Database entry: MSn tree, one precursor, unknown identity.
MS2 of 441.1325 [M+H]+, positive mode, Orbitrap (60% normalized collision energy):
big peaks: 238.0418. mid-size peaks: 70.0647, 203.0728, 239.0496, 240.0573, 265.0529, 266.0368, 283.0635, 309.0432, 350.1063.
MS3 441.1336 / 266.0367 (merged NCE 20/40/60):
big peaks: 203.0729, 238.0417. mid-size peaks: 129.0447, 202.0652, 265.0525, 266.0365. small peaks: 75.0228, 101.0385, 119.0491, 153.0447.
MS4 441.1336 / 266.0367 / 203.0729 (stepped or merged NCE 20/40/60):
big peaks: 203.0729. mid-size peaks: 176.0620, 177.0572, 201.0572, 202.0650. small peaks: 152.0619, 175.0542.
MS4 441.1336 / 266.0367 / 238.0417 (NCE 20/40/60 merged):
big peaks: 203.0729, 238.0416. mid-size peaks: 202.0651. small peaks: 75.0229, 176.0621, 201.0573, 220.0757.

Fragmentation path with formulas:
C22H22ClN4O4+, minus C6H13N3O3 gives C16H9ClNO+, minus CClO gives C15H9N+
C22H22ClN4O4+, minus C6H13N3O3 gives C16H9ClNO+, minus CO gives C15H9ClN+
Question: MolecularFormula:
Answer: C22H21ClN4O4
Question: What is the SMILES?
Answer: NC(=O)NCCCC(NC(=O)c1cc(-c2ccc(Cl)cc2)nc2ccccc12)C(=O)O
Question: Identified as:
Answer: EiM08-22269
